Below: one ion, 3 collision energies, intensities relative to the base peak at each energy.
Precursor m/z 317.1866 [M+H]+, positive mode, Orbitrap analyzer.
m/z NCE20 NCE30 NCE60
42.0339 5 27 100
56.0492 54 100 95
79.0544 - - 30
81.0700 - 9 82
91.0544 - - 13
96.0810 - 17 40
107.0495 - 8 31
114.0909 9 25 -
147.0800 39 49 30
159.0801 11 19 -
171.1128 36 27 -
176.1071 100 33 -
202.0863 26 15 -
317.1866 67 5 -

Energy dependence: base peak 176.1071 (C11H14NO+) at low CE -> 42.0339 (C2H4N+) at high CE.
Determine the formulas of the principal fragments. 202.0863 C12H12NO2+; 176.1071 C11H14NO+; 171.1128 C8H15N2O2+; 159.0801 C11H11O+; 147.0800 C10H11O+; 114.0909 C6H12NO+; 107.0495 C7H7O+; 96.0810 C6H10N+. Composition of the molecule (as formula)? C18H24N2O3. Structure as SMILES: O=C(NC1CCC(O)CC1)N1CC=C(c2ccc(O)cc2)CC1.
